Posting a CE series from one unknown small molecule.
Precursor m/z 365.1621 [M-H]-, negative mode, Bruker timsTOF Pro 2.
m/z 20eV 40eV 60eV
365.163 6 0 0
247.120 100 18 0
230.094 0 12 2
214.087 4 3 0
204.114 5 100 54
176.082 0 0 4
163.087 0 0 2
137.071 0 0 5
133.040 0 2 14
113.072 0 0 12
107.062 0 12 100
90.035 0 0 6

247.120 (C12H15N4O2-) dominates at low energy and 107.062 (C6H7N2-) at high energy.
Question: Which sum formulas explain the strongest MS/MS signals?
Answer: 247.120 C12H15N4O2-; 230.094 C12H12N3O2-; 204.114 C11H14N3O-; 133.040 C7H5N2O-; 113.072 C5H9N2O-; 107.062 C6H7N2-
Question: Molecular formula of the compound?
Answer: C20H22N4O3
Question: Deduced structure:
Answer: NC(=O)Nc1cccc(NC(=O)C2CCCN2C(=O)Cc2ccccc2)c1
Question: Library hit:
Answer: N-[3-(carbamoylamino)phenyl]-1-(2-phenylacetyl)pyrrolidine-2-carboxamide
